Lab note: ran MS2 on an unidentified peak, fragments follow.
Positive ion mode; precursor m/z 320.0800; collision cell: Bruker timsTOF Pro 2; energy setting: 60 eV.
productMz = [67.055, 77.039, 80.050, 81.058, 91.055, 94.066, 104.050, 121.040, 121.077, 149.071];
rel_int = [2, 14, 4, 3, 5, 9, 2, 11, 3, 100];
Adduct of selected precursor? [M+H]+. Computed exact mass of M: 319.0724. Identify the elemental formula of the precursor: C15H15ClN3O3+. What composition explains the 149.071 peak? C8H9N2O+. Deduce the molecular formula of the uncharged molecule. C15H14ClN3O3. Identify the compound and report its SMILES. O=C(O)c1cc(Cl)cc(NC(=O)c2n[nH]c3c2CCCC3)c1. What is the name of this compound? 3-chloro-5-(4,5,6,7-tetrahydro-1H-indazole-3-amido)benzoic acid.
